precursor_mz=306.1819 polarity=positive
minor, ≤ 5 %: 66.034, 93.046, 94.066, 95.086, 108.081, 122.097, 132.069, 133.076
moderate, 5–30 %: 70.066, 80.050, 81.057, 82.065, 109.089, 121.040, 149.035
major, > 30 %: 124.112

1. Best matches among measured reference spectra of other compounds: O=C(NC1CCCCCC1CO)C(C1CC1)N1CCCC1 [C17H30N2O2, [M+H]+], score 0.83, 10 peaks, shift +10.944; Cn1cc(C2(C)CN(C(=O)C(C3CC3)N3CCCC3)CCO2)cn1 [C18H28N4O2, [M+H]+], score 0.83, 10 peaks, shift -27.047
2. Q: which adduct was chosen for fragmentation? [M+H]+
3. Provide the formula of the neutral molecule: C16H23N3O3
4. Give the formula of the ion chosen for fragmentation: C16H24N3O3+
5. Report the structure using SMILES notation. COC(=O)c1[nH]c(C)cc1NC(=O)C(C1CC1)N1CCCC1
6. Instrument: Bruker timsTOF Pro 2
7. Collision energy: 60 eV
8. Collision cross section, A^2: 177.1
